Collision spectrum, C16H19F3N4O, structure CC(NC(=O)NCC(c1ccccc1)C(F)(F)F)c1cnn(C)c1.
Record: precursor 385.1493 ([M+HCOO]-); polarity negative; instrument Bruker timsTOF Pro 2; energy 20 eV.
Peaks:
# mass/charge|height|Ion
149.0825|0.86|C7H9N4-
150.0655|0.03|C7H8N3O-
159.0428|0.30|C8H6F3-
179.0931|1.00|C8H11N4O-
179.1001|0.21|
385.1482|0.49|
Ion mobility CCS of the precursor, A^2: 184.1
